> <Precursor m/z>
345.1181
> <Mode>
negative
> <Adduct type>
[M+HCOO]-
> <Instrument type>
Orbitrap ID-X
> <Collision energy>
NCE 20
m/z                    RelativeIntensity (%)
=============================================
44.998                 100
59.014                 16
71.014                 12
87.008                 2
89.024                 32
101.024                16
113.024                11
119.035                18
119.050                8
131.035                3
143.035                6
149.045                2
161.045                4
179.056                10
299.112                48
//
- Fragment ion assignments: 299.112 C14H19O7-, 119.035 C4H7O4-, 101.024 C4H5O3-, 89.024 C3H5O3-, 44.998 CHO2-
- Which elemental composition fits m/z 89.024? C3H5O3-
- Key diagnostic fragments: 113.024 = hexuronic-acid or hexose ring fragment, 59.014 = acetate or sugar cross-ring ion
- Determine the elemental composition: C14H20O7
- Class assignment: Organic oxygen compounds > Organooxygen compounds > Carbohydrates and carbohydrate conjugates
- Assigned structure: OCC1OC(OCCc2ccc(O)cc2)C(O)C(O)C1O
- Which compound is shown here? Salidroside
